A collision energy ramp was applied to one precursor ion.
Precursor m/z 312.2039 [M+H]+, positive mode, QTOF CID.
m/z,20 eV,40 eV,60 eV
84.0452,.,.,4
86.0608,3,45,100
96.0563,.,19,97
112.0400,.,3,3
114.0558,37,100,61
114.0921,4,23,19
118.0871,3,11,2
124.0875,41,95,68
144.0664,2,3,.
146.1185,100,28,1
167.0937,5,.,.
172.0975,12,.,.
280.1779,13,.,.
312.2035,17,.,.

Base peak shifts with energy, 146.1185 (C7H16NO2+) first, then 86.0608 (C4H8NO+) at the top of the ramp.
Best-fit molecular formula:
C14H25N5O3
Candidate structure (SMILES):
CCn1nc(C)c(CNC(=O)N2CCOCC2CCOC)n1
Which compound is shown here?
N-[(2-ethyl-5-methyl-2H-1,2,3-triazol-4-yl)methyl]-3-(2-methoxyethyl)morpholine-4-carboxamide
